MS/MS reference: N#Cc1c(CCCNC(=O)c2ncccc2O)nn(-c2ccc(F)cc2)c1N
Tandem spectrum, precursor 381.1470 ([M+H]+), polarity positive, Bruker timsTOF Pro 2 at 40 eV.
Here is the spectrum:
{"peaks": [[94.0293,176,"C5H4NO+"],[96.0447,22,"C5H6NO+"],[122.0243,84,"C6H4NO2+"],[173.0515,48,"C10H6FN2+"],[176.0627,26,"C9H7FN3+"],[177.0829,179],[188.0622,22,"C10H7FN3+"],[199.0674,25,"C12H8FN2+"],[201.0827,141,"C12H10FN2+"],[215.0738,104,"C11H8FN4+"],[216.0935,37,"C12H11FN3+"],[226.0781,65,"C13H9FN3+"],[243.1048,999,"C13H12FN4+"],[260.1316,47,"C13H15FN5+"]]}
